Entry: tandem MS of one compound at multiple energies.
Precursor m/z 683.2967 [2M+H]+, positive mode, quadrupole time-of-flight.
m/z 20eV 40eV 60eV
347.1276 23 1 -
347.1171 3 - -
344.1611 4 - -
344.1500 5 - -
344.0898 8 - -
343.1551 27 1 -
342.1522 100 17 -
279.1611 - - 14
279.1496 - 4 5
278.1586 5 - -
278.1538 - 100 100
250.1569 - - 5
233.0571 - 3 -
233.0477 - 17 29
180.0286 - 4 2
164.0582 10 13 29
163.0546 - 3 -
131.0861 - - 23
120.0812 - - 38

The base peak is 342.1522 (C20H24NO2S+) when the collision energy is low and 278.1538 (C19H20NO+) when it is high.
Question: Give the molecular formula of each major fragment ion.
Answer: 342.1522 C20H24NO2S+, 278.1538 C19H20NO+, 131.0861 C10H11+, 120.0812 C8H10N+
Question: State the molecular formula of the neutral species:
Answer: C20H23NO2S
Question: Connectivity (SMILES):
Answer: Cc1c(CS(C)=O)cccc1NC(=O)C1CCCc2ccccc21
